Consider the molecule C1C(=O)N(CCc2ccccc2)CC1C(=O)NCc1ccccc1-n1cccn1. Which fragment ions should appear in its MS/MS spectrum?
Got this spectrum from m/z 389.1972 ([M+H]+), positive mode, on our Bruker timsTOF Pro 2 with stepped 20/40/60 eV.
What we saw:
389.1978 54 C23H25N4O2+
256.1086 18 C14H14N3O2+
157.0767 100 C10H9N2+
134.0969 12 C9H12N+
130.0657 41 C9H8N+
117.0576 12 C8H7N+
105.0702 33 C8H9+
103.0545 6 C8H7+
CCS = 188.3
